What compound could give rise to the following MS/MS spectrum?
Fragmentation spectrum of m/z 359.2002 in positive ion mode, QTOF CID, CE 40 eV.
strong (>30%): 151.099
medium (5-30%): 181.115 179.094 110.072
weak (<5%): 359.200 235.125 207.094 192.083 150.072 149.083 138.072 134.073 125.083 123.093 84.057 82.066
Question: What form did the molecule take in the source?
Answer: [M+H]+
Question: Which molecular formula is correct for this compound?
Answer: C18H23FN6O
Question: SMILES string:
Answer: Cc1nnc2n1CC(C(=O)N1CCN(c3ccc(F)cc3)CC1)N(C)C2
Question: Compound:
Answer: 1-{3,7-dimethyl-5H,6H,7H,8H-[1,2,4]triazolo[4,3-a]pyrazine-6-carbonyl}-4-(4-fluorophenyl)piperazine
